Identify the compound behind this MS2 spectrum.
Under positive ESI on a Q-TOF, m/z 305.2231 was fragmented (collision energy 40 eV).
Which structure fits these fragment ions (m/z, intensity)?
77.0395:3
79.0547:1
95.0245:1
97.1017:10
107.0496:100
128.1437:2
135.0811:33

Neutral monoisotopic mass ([M+H]+): 305.2231 - 1.0073 = 304.2158 Da
Of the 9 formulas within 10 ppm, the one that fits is C18H28N2O2 (+2.5 ppm, RDBE 6).
Subformula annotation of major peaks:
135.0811 C9H11O+, loss of C9H18N2O
107.0496 C7H7O+, loss of C11H22N2O; hydroxybenzyl
97.1017 C7H13+, loss of C11H16N2O2
Formula C18H28N2O2 - structure CC(Cc1ccc(O)cc1)NC(=O)N(C)C1CCCCCC1.
